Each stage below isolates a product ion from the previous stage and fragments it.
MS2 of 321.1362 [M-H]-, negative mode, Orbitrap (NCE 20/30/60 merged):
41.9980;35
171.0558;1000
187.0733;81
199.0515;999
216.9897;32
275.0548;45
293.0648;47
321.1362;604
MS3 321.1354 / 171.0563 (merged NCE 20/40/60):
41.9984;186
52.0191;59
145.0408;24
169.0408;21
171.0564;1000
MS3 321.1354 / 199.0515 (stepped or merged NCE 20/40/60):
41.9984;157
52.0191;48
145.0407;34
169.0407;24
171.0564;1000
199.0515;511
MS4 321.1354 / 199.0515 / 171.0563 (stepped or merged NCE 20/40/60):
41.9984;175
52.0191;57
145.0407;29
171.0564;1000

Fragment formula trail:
C18H17N4O2-, minus C8H10N2O gives C10H7N2O-
C18H17N4O2-, minus C7H10N2 gives C11H7N2O2-, minus CO gives C10H7N2O-
{"formula": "C18H18N4O2", "smiles": "CN(Cc1ccccn1)C(=O)CCc1nc2ccccc2c(=O)[nH]1"}
